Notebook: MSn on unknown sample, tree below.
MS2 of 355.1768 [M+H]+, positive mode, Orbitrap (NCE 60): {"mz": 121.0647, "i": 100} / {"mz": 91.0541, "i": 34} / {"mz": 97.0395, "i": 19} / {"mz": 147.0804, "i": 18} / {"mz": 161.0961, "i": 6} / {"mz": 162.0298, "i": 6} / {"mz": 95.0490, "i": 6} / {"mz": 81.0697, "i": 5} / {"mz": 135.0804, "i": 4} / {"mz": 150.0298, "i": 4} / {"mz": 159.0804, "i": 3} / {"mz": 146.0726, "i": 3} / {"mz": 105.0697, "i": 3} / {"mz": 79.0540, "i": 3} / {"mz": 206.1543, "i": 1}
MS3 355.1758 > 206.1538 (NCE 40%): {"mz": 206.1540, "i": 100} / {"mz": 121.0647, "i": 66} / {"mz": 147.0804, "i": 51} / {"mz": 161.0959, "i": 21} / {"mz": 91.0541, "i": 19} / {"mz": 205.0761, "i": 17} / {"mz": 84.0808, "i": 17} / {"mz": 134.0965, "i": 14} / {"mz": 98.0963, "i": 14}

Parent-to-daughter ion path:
C19H23N4O3+ -(C6H3N3O2)-> C13H20NO+
Determine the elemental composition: C19H22N4O3. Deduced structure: C1CC(Cc2cccc(OC)c2)CCN1C(=O)c1nccnc1C(N)=O.
